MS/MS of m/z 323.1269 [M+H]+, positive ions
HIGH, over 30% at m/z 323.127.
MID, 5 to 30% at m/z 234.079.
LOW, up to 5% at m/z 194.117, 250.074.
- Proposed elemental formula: C15H19ClN4O2
- Can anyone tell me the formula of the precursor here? C15H20ClN4O2+
- Best-matching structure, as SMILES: CN1CC2(CC3CCC(C2)N3c2ncc(Cl)cn2)OCC1=O
- MS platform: Orbitrap ID-X
- Which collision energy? 20% (normalized)
